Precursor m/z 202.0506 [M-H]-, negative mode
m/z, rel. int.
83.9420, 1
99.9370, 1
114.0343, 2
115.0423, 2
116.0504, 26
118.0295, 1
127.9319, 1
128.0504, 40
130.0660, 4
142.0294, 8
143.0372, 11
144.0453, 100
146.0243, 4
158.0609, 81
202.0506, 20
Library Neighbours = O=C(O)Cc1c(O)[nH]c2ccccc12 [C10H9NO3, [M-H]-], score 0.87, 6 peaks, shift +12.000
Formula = C11H9NO3
Precursor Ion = C11H8NO3-
Name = Quininic acid
Smiles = c1(C(=O)O)ccnc2ccc(OC)cc12
Reported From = Abutilon theophrasti
Instrument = Orbitrap ID-X, MSn scans merged into one pseudo-MS2
Collision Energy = stepped or merged NCE 15/20/40/60
